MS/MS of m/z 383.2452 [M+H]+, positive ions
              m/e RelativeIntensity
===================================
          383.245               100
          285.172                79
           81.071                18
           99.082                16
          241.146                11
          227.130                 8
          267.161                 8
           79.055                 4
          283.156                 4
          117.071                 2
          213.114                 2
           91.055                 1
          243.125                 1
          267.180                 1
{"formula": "C22H30N4O2", "smiles": "c12ccccc1C(c1nnc(N3CCOC(C)C3)n1CC1CCCCO1)CC2", "instrument": "Bruker timsTOF Pro 2", "collision_energy": "40 eV", "ccs": "195.0"}
